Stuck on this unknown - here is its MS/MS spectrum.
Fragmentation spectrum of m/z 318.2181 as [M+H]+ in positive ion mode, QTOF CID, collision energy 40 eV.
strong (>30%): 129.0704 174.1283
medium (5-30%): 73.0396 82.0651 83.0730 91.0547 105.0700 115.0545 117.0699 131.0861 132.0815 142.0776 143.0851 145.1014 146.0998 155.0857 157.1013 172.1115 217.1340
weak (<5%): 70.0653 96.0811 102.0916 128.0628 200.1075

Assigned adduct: [M+H]+. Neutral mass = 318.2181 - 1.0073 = 317.2108 Da.
Searched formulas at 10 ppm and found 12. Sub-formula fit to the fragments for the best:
C18H27N3O2 +1.6 ppm, 98%
C8H25F2N9O2 +2.8 ppm, 32%
C11H24FN9O +6.4 ppm, 63%
C16H26F3N3 +9.3 ppm, 20%
C13H25F2N7 -9.9 ppm, 29%
Fragment-based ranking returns C18H27N3O2; error = +1.6 ppm, RDBE = 7.
With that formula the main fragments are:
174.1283 C12H16N+, loss of C6H12N2O2
145.1014 C11H13+, loss of C7H15N3O2
132.0815 C9H10N+, loss of C9H18N2O2
129.0704 C10H9+, loss of C8H19N3O2
91.0547 C7H7+, loss of C11H21N3O2
Compound: 4-(aminomethyl)-N-[(oxolan-2-yl)methyl]-4-phenylpiperidine-1-carboxamide. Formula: C18H27N3O2. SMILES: NCC1(c2ccccc2)CCN(C(=O)NCC2CCCO2)CC1.
